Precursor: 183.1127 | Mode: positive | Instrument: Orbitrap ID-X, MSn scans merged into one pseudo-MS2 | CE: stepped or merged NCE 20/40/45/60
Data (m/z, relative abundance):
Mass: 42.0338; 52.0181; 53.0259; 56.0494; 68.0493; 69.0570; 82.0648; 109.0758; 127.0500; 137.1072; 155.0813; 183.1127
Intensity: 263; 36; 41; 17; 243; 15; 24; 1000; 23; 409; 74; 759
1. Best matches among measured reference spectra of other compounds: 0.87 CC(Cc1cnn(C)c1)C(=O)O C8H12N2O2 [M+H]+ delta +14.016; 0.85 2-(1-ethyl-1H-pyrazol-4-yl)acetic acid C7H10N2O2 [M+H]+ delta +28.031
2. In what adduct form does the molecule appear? [M+H]+
3. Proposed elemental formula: C9H14N2O2
4. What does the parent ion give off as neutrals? C2H4 (ethylene) to 155.0813; CH2O2 (formic acid (or H2O + CO)) to 137.1072
5. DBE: 4
6. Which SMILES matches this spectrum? CCn1nc(C)c(CC(=O)O)c1C
